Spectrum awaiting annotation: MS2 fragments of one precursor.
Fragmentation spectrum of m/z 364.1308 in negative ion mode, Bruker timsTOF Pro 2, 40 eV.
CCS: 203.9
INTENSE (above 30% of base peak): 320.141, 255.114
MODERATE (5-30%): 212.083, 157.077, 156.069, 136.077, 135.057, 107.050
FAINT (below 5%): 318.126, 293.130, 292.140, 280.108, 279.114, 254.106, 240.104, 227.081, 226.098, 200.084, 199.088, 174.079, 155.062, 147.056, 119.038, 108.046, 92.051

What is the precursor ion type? [M-H]-. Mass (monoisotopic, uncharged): 365.1376. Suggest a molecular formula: C20H19N3O4. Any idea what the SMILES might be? c1(C2CCCN2C(=O)c2ccc(-n3ncc(C(=O)O)c3C)cc2)ccco1.
